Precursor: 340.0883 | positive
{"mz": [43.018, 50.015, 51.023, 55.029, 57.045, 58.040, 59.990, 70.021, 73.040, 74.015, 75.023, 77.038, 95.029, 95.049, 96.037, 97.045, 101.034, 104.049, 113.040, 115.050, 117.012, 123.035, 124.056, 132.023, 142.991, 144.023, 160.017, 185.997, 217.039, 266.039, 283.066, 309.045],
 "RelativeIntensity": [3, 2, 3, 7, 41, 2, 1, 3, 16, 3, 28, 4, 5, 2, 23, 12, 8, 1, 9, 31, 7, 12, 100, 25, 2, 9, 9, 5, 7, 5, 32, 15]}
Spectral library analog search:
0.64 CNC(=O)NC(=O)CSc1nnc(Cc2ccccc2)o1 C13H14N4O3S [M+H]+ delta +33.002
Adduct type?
[M+H]+
Which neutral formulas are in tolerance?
C11H19FN3O4PS (-2.3 ppm), C13H14FN5O3S (+2.6 ppm), C9H13F3N7O2P (-3.0 ppm), C11H16F2N3O5P (+4.3 ppm); 48 CHNOPSFCl formulas within 5 ppm
Candidate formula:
C13H14FN5O3S
2D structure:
CNC(=O)NC(=O)CSc1nnc(CNc2ccc(F)cc2)o1
Instrument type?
Orbitrap ID-X, MSn scans merged into one pseudo-MS2
CE:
NCE 15/20/40/60 merged
